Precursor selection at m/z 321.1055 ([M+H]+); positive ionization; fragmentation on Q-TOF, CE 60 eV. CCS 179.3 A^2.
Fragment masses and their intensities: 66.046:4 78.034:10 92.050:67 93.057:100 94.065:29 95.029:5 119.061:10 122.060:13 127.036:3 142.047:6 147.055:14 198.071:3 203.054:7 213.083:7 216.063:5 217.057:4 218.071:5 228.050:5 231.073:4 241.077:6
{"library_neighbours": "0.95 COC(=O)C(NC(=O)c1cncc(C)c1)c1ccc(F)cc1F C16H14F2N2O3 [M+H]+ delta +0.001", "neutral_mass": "320.0972", "candidate_formulas": "C13H15F3N2O4 (-0.5 ppm), C8H16ClF3N6O2 (+2.1 ppm), C16H14F2N2O3 (+3.0 ppm), C15H22ClFO2S (-9.6 ppm); 71 CHNOPSFCl formulas within 10 ppm", "formula": "C16H14F2N2O3", "rdbe": "10", "smiles": "COC(=O)C(NC(=O)c1ccc(C)nc1)c1cc(F)ccc1F"}
